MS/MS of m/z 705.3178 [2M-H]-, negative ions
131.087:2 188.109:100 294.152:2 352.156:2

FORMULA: C21H23NO4
FRAGMENTS: 188.109 C12H14NO-
SMILES: Cc1ccccc1C1CC1C(=O)N(C)Cc1ccc(OCC(=O)O)cc1
NAME: rac-2-[4-({N-methyl-1-[(1R,2R)-2-(2-methylphenyl)cyclopropyl]formamido}methyl)phenoxy]acetic acid
INSTRUMENT: Bruker timsTOF Pro 2
COLLISION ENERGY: 60 eV
CCS: 259.5
